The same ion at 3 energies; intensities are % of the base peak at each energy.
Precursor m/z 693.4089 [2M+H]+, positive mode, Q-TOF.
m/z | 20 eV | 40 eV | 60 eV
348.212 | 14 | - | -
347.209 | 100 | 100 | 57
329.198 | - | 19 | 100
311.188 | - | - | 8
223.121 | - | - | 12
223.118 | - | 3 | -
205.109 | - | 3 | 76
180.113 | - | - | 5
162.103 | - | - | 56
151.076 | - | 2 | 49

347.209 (C18H27N4O3+) rules the low-energy spectrum, and 329.198 (C18H25N4O2+) rules the high-energy one.
{"formula": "C18H26N4O3", "smiles": "CCc1cc(C(=O)NCC2CC(c3nncn3C)CC2O)oc1CC"}
